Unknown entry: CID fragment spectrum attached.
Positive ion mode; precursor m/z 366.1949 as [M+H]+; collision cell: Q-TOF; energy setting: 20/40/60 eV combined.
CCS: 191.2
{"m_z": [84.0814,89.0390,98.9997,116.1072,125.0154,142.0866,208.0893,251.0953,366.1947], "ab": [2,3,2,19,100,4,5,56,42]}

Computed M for [M+H]+: 366.1949 - 1.0073 = 365.1876
Mass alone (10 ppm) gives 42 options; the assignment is C19H28ClN3O2, error +1.7 ppm, RDBE 7.
Major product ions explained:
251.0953 C13H16ClN2O+, loss of C6H13NO
208.0893 C12H15ClN+, loss of C7H14N2O2
142.0866 C7H12NO2+, loss of C12H17ClN2
125.0154 C7H6Cl+, loss of C12H23N3O2; chlorobenzyl
116.1072 C6H14NO+, loss of C13H15ClN2O
89.0390 C7H5+, loss of C12H24ClN3O2
We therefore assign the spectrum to COCC1CCN(C(=O)NC2CCN(Cc3ccc(Cl)cc3)CC2)C1, a compound of formula C19H28ClN3O2.
Some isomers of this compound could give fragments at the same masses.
